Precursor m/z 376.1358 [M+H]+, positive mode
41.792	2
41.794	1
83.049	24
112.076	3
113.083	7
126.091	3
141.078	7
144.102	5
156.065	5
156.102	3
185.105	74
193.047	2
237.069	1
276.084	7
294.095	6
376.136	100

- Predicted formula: C17H20F3NO5
- Calculated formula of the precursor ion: C17H21F3NO5+
- Major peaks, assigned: 276.084 C12H13F3NO3+; 185.105 C9H15NO3+; 141.078 C7H11NO2+; 113.083 C6H11NO+; 83.049 C5H7O+
- Functional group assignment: amide; benzene ring; morpholine; trifluoromethyl
- Suggested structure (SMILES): O=C(COc1ccccc1OCC(F)(F)F)N1CCOCC12CCOC2
- Structure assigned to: 1-{2,9-dioxa-6-azaspiro[4.5]decan-6-yl}-2-[2-(2,2,2-trifluoroethoxy)phenoxy]ethan-1-one
- Which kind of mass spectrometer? Orbitrap ID-X
- Energy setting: NCE 20
